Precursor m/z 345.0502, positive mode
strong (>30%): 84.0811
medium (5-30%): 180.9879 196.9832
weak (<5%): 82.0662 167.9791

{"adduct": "[M+H]+", "neutral_mass": "344.0420", "formula": "C14H17ClN2O2S2", "fragments": "180.9879 C9H6ClS+; 84.0811 C5H10N+", "name": "5-chloro-2-methyl-N-(piperidin-3-yl)-1-benzothiophene-3-sulfonamide", "smiles": "Cc1sc2ccc(Cl)cc2c1S(=O)(=O)NC1CCCNC1", "instrument": "Bruker timsTOF Pro 2", "collision_energy": "40 eV", "ccs": "177.3"}
